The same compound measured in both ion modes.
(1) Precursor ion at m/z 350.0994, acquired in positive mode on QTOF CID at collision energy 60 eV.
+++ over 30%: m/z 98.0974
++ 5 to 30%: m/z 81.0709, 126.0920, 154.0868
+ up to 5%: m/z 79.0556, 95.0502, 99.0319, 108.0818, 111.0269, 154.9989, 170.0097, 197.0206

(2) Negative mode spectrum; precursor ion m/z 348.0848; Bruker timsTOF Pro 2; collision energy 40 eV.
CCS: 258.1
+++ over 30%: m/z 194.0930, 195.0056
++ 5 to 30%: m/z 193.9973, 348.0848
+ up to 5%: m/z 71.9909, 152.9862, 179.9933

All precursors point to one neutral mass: 349.0921 from 350.0994 as [M+H]+; 349.0921 from 348.0848 as [M-H]-.
From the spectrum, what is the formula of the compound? C16H19N3O2S2. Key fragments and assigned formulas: from the [M+H]+ precursor, 197.0206 C8H9N2S2+; 154.0868 C8H12NO2+; 126.0920 C7H12NO+; 98.0974 C6H12N+; 81.0709 C6H9+. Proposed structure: Cc1ccc(-c2csc(NC(=O)CN3CCCCCC3=O)n2)s1. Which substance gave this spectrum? N-[4-(5-methylthiophen-2-yl)-1,3-thiazol-2-yl]-2-(2-oxoazepan-1-yl)acetamide.
